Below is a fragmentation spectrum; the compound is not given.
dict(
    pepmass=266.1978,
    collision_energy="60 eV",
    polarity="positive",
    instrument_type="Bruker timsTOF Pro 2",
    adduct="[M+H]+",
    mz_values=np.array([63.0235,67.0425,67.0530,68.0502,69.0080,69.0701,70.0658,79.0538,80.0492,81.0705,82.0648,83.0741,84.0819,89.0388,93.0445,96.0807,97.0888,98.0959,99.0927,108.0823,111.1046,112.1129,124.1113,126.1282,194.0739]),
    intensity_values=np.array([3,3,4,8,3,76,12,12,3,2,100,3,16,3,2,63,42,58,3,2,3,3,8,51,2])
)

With [M+H]+ as the ion type, we get M = 266.1978 - 1.0073 = 265.1905.
A 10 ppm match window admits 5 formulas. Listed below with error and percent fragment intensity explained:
C13H23N5O +1.0 ppm, 97%
C10H24FN5O2 -3.3 ppm, 55%
C11H28N3O2P -5.2 ppm, 56%
Top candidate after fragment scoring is C13H23N5O at +1.0 ppm with RDBE 5.
How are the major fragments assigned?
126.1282 C8H16N+, loss of C5H8N4O
98.0959 C6H12N+, loss of C7H12N4O
96.0807 C6H10N+, loss of C7H14N4O
82.0648 C5H8N+, loss of C8H16N4O
69.0701 C5H9+, loss of C8H15N5O
Annotated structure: 1-(1-ethyl-3-methylpiperidin-4-yl)-1-methyl-3-(1H-pyrazol-4-yl)urea (C13H23N5O), CCN1CCC(N(C)C(=O)Nc2cn[nH]c2)C(C)C1
